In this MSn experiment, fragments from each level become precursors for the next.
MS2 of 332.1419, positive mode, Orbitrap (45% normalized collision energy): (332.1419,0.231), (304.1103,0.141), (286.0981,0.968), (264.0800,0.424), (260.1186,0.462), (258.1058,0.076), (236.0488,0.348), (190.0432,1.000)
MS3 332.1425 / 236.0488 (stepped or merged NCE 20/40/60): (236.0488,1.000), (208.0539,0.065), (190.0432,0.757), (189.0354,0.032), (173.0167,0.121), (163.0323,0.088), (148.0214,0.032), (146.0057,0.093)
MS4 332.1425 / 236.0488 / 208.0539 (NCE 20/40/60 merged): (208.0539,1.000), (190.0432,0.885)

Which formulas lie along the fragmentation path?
C17H22N3O2S+, minus C7H12 gives C10H10N3O2S+, minus CO gives C9H10N3OS+
Q: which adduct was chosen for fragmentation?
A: [M+H]+
Q: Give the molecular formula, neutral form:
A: C17H21N3O2S
Q: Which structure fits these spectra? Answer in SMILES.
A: CCOC(=O)C1CCc2sc3ncnc(NC4CCCC4)c3c21
